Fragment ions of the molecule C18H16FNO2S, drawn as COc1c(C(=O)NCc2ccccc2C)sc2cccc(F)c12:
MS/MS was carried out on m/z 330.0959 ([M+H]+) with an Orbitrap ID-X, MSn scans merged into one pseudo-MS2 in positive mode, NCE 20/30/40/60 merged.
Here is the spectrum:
51.023 24
53.039 5
77.038 27 C6H5+
79.054 20 C6H7+
89.038 5 C7H5+
95.049 16
103.054 11 C8H7+
105.070 100 C8H9+
107.029 10
109.045 5 C7H6F+
136.985 5 C7H2FS+
137.993 46 C7H3FS+
193.983 13 C9H3FO2S+
209.007 68 C10H6FO2S+
211.994 19
330.096 26 C18H17FNO2S+
